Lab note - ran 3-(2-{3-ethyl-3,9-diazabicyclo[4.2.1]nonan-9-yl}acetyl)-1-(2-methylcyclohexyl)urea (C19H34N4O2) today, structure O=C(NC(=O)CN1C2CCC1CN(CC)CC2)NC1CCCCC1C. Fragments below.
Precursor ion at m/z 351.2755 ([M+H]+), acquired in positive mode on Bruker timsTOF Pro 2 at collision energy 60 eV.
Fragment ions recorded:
72.081/0.10 C4H10N+,81.070/0.15 C6H9+,82.065/0.09 C5H8N+,
84.081/0.05 C5H10N+,86.096/1.00 C5H12N+,96.081/0.17 C6H10N+,
110.097/0.25 C7H12N+,139.087/0.05 C7H11N2O+
CCS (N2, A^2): 194.7
